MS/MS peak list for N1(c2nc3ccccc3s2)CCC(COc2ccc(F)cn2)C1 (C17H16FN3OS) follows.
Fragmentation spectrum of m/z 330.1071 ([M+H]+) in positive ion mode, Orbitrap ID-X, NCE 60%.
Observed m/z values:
55.0542 5 C4H7+
67.0541 6 C5H7+
82.0650 2 C5H8N+
114.0349 3 C5H5FNO+
136.0216 14 C7H6NS+
149.0294 5
151.0325 4 C7H7N2S+
162.0373 5 C9H8NS+
163.0325 100 C8H7N2S+
175.0327 4 C9H7N2S+
179.0276 2
189.0483 38 C10H9N2S+
200.0530 2 C12H10NS+
217.0798 12 C12H13N2S+
